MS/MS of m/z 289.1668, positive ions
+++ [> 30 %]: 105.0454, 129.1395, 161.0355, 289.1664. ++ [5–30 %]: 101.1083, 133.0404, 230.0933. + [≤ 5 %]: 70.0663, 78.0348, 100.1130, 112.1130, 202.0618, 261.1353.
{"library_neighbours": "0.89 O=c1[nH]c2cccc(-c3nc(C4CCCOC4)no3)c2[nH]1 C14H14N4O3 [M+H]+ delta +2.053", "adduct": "[M+H]+", "candidate_formulas": "C15H20N4O2 (+3.1 ppm), C10H21ClN8 (+6.1 ppm), C8H17FN10O (+8.5 ppm); 16 CHNOPSFCl formulas within 10 ppm", "formula": "C15H20N4O2", "fragments": "161.0355 C8H5N2O2+, 129.1395 C7H17N2+, 105.0454 C6H5N2+", "smiles": "CCCN(C(=O)c1cccc2[nH]c(=O)[nH]c12)C1CCNC1", "instrument": "Bruker timsTOF Pro 2", "collision_energy": "20/40/60 eV combined", "ccs": "174.9"}
